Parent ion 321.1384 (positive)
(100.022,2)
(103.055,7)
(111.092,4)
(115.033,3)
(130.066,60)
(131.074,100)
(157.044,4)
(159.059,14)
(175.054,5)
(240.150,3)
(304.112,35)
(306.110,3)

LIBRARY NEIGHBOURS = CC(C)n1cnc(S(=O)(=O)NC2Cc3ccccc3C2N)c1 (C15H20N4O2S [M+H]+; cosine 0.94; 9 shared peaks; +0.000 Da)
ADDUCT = [M+H]+
FORMULA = C15H20N4O2S
PRECURSOR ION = C15H21N4O2S+
SMILES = CCn1cc(S(=O)(=O)NC2Cc3ccccc3C2N)nc1C
INSTRUMENT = Bruker timsTOF Pro 2
COLLISION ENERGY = stepped 20/40/60 eV
CCS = 174.6
